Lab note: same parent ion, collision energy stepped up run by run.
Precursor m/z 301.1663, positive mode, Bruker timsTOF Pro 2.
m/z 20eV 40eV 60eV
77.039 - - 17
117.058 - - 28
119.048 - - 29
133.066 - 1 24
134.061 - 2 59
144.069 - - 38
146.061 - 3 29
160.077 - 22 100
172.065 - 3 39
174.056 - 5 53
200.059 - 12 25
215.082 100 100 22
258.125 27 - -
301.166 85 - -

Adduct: [M+H]+
Fragments: 258.125 C14H16N3O2+; 215.082 C12H11N2O2+; 200.059 C11H8N2O2+; 172.065 C10H8N2O+; 144.069 C9H8N2+; 77.039 C6H5+
Formula: C16H20N4O2
Name: 1-[2-(3-methoxyphenyl)-5-methyl-1H-imidazole-4-carbonyl]piperazine
Smiles: COc1cccc(-c2nc(C(=O)N3CCNCC3)c(C)[nH]2)c1
